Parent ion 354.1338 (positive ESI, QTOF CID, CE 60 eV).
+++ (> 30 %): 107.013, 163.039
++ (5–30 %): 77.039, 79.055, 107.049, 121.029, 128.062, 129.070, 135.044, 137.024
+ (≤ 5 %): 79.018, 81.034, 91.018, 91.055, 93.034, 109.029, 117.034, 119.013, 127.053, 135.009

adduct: [M+H]+
candidate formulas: C20H19NO5 (+0.6 ppm), C14H28NO3PS2 (+4.8 ppm), C18H16FN5O2 (-6.5 ppm), C16H15N7O3 (+8.2 ppm); 77 CHNOPSFCl formulas within 10 ppm
formula: C20H19NO5
groups: carboxylic acid; amide; benzene ring; pyrrolidine
smiles: O=C(O)C1CN(C(=O)c2cccc3c2OCCO3)CC1c1ccccc1
